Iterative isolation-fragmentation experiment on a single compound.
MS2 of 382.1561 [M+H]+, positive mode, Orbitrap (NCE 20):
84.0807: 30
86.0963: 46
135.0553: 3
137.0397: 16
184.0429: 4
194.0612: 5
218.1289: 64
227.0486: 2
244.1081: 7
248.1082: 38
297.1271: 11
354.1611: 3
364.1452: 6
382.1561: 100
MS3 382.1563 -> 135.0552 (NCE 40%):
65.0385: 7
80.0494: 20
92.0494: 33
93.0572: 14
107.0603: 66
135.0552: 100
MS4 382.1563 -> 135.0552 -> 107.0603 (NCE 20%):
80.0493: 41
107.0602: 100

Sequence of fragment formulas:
C21H21FN3O3+ -(C14H14FNO2)-> C7H7N2O+ -(CO)-> C6H7N2+
1. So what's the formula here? C21H20FN3O3
2. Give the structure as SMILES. O=C(C1Cc2cc(F)ccc2O1)N1CCC(n2c(=O)[nH]c3ccccc32)CC1
